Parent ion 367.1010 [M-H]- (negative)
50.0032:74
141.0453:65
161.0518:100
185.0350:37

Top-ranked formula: C19H14F2N4O2
Fragment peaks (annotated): 185.0350 C10H5N2O2-; 161.0518 C9H6FN2-; 141.0453 C9H5N2-; 50.0032 C3N-
Annotated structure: C=CC(=O)Nc1cc(NC(=O)c2cnn(-c3ccccc3F)c2)ccc1F
Instrument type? Orbitrap ID-X
Collision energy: NCE 30%
